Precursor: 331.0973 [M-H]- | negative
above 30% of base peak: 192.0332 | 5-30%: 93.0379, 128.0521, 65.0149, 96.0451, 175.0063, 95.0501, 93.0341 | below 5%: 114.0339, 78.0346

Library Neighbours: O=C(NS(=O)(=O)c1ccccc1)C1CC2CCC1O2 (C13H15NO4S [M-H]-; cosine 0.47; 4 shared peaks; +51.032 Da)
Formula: C16H17ClN4O2
Precursor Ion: C16H16ClN4O2-
Fragments: 192.0332 C9H7ClN3-; 175.0063 C9H4ClN2-; 128.0521 C9H6N-; 96.0451 C5H6NO-; 65.0149 C3HN2-
Rdbe: 10
Smiles: O=C(CC1CCCC(=O)N1)Nc1ccn(-c2ccc(Cl)cc2)n1
Instrument: Bruker timsTOF Pro 2
Collision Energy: 60 eV
Ccs: 186.9
